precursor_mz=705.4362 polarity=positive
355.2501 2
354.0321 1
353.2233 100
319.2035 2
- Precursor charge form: [2M+H]+
- Molecular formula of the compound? C22H28N2O2
- Instrument: Bruker timsTOF Pro 2
- Which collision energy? 20 eV
- CCS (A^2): 276.4
